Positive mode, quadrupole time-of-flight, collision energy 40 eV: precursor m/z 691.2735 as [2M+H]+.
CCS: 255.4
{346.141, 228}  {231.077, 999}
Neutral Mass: 345.1325
Formula: C17H19N3O5
Precursor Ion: C34H39N6O10+
Groups: carboxylic acid, amide, benzene ring, pyrrolidine
Smiles: CCc1nc(COc2ccc(C(=O)N3CCCC3C(=O)O)cc2)no1
Name: (2R)-1-{4-[(5-ethyl-1,2,4-oxadiazol-3-yl)methoxy]benzoyl}pyrrolidine-2-carboxylic acid
